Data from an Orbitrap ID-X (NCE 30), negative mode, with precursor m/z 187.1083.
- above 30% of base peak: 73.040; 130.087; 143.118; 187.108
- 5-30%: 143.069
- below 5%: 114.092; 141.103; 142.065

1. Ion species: [M-H]-
2. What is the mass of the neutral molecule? 188.1161
3. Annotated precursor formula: C8H15N2O3-
4. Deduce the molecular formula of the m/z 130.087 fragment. C6H12NO2-
5. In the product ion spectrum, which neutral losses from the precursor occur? CO2 (carbon dioxide) to 143.118
6. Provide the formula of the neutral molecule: C8H16N2O3
7. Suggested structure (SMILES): CC(C)CC(NC(=O)CN)C(=O)O
8. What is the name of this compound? Glycyl-L-leucine
